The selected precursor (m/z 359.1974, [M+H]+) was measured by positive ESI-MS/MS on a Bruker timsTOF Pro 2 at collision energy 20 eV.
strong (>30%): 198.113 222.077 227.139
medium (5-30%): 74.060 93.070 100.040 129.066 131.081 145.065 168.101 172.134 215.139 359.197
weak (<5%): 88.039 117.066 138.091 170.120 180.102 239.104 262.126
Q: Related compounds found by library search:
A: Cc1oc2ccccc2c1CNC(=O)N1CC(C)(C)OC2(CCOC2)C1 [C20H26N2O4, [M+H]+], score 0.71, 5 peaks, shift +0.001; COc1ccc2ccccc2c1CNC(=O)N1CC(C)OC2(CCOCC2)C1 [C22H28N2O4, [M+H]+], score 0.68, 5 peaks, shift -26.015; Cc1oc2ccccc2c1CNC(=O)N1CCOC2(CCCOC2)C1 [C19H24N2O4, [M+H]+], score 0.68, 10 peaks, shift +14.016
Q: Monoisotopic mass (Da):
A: 358.1893
Q: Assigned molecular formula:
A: C20H26N2O4
Q: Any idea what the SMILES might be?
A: O=C(NCc1c(C)oc2ccccc12)N1CCOC2(CCOCC2)CC1
